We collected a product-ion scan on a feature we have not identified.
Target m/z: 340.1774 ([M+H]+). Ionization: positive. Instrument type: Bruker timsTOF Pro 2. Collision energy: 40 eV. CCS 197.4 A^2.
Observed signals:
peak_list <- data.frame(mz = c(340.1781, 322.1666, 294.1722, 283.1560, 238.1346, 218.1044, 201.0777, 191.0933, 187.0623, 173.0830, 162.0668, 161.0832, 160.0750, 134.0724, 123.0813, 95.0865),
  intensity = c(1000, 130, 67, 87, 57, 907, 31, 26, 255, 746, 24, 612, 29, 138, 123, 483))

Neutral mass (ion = [M+H]+): 340.1774 - 1.0073 = 339.1701 Da.
Taking C18H21N5O2 from the 33 candidates at 10 ppm (+1.8 ppm error, RDBE 11).
Interpreting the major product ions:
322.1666 C18H20N5O+, loss of water (H2O)
294.1722 C17H20N5+, loss of CH2O2
218.1044 C10H12N5O+, loss of C8H10O
201.0777 C10H9N4O+, loss of C8H13NO
187.0623 C9H7N4O+, loss of C9H15NO
173.0830 C9H9N4+, loss of C9H13NO2
161.0832 C8H9N4+, loss of C10H13NO2
123.0813 C8H11O+, loss of C10H11N5O
95.0865 C7H11+, loss of C11H11N5O2
Which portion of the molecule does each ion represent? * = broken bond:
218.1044 *NCC(=O)Nc1ccc(-n2cncn2)cc1
201.0777 *CC(=O)Nc1ccc(-n2cncn2)cc1
187.0623 *C(=O)Nc1ccc(-n2cncn2)cc1
161.0832 *Nc1ccc(-n2cncn2)cc1
Pretty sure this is O=C(CNC(=O)C1CC2CCC1C2)Nc1ccc(-n2cncn2)cc1 - formula checks out as C18H21N5O2.
